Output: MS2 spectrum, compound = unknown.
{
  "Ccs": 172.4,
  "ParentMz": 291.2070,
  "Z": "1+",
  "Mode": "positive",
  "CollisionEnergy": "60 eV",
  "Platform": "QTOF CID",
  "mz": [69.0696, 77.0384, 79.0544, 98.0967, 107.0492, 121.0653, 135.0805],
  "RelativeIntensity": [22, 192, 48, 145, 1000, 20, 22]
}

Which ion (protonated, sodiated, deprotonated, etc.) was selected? [M+H]+. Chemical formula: C17H26N2O2. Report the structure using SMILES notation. CCOc1ccc(CCC(=O)N2CCC(N)CC2C)cc1.
